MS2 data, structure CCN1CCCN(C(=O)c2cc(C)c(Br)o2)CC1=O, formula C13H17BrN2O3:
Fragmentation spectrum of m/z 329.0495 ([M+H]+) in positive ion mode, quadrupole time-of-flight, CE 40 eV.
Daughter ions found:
INTENSE [> 30 %]: 186.9394 [C6H4BrO2+]
MODERATE [5–30 %]: 130.9498 [C4H4Br+]	141.1024 [C7H13N2O+]	243.9969 [C9H11BrNO2+]
FAINT [≤ 5 %]: 84.0803 [C5H10N+]	217.9834 [C7H9BrNO2+]	258.0135 [C10H13BrNO2+]
